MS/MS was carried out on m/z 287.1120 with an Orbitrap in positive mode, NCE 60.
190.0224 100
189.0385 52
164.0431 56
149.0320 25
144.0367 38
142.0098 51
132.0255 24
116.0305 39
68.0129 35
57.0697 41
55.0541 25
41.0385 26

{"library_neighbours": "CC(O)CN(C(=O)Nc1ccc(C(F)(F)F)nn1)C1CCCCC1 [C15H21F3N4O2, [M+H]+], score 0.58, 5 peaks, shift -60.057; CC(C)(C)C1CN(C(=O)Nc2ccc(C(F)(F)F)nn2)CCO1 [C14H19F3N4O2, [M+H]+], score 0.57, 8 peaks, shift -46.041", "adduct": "[M+H]+", "neutral_mass": "286.1041", "formula": "C12H13F3N4O", "smiles": "n1nc(N2N=C(C(C)CC)CC2=O)ccc1C(F)(F)F"}
